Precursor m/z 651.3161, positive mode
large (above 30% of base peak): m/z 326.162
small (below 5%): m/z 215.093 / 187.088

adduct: [2M+H]+
formula: C17H19N5O2
groups: amide; benzene ring
smiles: CC(NC(=O)C1=CCCC1)c1ccc(-n2cc(C(N)=O)nn2)cc1
instrument: Bruker timsTOF Pro 2
collision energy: 20 eV
ccs: 253.7
